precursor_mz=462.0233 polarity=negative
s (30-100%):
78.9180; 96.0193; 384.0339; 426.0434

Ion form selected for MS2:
[M+Cl]-
State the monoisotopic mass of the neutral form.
427.0532
Formula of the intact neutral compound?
C20H18BrN3O3
Major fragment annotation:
384.0339 C18H15BrN3O2-
Write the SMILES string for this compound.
Cc1cc(NC(=O)C(Cc2ccccc2)NC(=O)c2cccc(Br)c2)no1
MS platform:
Orbitrap ID-X
Which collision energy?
stepped or merged NCE 15/20/60
